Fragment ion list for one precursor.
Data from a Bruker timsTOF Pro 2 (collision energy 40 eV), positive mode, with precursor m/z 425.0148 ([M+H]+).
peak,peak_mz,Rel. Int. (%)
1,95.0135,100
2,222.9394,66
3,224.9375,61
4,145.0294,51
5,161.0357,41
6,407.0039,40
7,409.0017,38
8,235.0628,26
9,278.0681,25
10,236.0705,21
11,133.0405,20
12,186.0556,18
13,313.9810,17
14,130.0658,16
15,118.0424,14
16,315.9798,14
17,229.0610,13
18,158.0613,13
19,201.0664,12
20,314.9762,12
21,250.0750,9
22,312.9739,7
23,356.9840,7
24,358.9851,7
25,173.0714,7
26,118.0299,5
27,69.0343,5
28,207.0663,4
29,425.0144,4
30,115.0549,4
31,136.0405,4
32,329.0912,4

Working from [M+H]+: M = 425.0148 - 1.0073 = 424.0075 Da.
The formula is C20H13BrN2O4 (+3.9 ppm, RDBE 15).
With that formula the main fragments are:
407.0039 C20H12BrN2O3+, loss of water (H2O)
278.0681 C16H10N2O3+, loss of C4H4BrO
236.0705 C15H10NO2+, loss of C5H4BrNO2
235.0628 C15H9NO2+, loss of C5H5BrNO2
222.9394 C9H4BrO2+, loss of C11H10N2O2
161.0357 C8H5N2O2+, loss of C12H9BrO2
145.0294 C9H5O2+, loss of C11H9BrN2O2
133.0405 C7H5N2O+, loss of C13H9BrO3
95.0135 C5H3O2+, loss of C15H11BrN2O2
With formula C20H13BrN2O4, the structure that explains the spectrum is O=C(Nc1cccc(NC(=O)c2cc3cccc(Br)c3o2)c1)c1ccco1.
